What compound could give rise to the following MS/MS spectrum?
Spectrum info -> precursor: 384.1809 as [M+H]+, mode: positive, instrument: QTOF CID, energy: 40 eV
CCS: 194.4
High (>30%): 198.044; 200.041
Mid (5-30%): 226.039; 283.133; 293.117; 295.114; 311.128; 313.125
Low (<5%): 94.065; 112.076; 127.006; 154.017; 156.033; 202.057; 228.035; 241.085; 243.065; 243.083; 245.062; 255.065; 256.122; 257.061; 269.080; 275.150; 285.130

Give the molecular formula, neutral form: C17H26ClN5O3. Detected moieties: amide, aniline nitrogen, morpholine, pyrimidine, aryl chloride. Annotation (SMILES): N(C(=O)c1nc(N2CCOCC2)ncc1Cl)C(CC(C)C)C(=O)N(C)C.
